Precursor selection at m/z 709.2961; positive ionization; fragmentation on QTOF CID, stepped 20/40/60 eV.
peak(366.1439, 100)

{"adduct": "[2M+Na]+", "neutral_mass": "343.1532", "formula": "C18H21N3O4", "precursor_ion": "C36H42N6NaO8+"}
